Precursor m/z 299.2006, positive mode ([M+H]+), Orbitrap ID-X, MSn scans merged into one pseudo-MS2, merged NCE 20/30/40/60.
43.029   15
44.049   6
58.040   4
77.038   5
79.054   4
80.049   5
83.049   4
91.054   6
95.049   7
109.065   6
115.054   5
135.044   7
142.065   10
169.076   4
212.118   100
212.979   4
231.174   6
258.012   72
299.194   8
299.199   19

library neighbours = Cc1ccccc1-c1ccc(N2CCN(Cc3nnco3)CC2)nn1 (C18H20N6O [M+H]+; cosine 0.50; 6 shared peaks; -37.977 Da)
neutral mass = 298.1933
candidate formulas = C20H26O2 (+0.1 ppm), C12H28ClFN4O (-0.8 ppm), C13H26N6S (-2.2 ppm), C15H29F3S (-3.0 ppm), C17H27FO3 (-3.7 ppm); 9 CHNOPSFCl formulas within 5 ppm
formula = C20H26O2
fragments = 231.174 C16H23O+, 109.065 C7H9O+, 95.049 C6H7O+, 91.054 C7H7+, 77.038 C6H5+
name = norethindrone
smiles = C1(O)(C#C)CCC2C3CCC4=CC(=O)CCC4C3CCC21C
